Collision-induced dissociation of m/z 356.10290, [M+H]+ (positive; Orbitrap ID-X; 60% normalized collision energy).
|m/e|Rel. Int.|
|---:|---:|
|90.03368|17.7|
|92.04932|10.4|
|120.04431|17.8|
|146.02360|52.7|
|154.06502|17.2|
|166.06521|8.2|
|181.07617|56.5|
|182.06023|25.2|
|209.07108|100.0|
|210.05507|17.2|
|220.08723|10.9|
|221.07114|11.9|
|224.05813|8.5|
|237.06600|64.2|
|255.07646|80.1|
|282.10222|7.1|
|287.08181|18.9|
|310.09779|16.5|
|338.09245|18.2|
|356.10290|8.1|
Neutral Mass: 355.0957
Precursor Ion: C21H14N3O3+
Fragments: 338.09245 C21H12N3O2+, 237.06600 C14H9N2O2+, 209.07108 C13H9N2O+, 182.06023 C12H8NO+, 120.04431 C7H6NO+
Neutral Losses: H2O (water) to 338.09245
Formula: C21H13N3O3
Rdbe: 17
Class: Diazanaphthalenes / Benzodiazines
Groups: lactam, phenol, benzene ring, pyrimidine
Smiles: O=C1Nc2ccccc2-c2nc3ccccc3c(=O)n2-c2c(O)cccc21
